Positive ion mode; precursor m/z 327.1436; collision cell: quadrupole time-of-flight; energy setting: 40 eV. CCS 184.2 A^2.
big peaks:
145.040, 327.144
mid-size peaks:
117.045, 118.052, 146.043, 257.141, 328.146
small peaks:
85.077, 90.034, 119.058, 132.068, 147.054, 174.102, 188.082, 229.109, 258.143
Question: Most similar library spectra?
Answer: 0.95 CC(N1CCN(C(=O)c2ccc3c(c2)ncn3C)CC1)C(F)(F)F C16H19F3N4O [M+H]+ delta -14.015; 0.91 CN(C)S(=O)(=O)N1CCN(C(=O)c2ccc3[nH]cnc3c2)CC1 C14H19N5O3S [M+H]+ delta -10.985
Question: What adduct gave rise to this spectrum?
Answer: [M+H]+
Question: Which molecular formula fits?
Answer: C15H17F3N4O
Question: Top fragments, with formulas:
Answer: 145.040 C8H5N2O+; 118.052 C7H6N2+; 117.045 C7H5N2+
Question: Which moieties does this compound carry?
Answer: amide, tertiary amine, benzene ring, piperazine, imidazole, trifluoromethyl
Question: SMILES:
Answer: CC(N1CCN(C(=O)c2ccc3[nH]cnc3c2)CC1)C(F)(F)F
